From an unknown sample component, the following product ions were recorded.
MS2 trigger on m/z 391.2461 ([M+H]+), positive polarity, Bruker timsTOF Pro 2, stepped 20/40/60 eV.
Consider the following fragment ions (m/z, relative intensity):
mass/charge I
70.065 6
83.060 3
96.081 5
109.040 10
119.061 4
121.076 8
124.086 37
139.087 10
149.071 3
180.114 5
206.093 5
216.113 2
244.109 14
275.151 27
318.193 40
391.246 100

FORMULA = C19H30N6O3
SMILES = CN(C)C(=O)CN1CCC(NC(=O)C2CC(=O)N(C)C2c2ccnn2C)CC1
